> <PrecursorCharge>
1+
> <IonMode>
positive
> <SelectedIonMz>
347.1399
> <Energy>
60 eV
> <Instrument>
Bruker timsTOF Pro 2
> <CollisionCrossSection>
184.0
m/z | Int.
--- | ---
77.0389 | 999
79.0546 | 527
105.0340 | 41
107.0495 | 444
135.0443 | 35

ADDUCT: [M+H]+
FORMULA: C21H18N2O3
SMILES: O=C(Nc1ccccc1NC(=O)c1ccoc1C1CC1)c1ccccc1
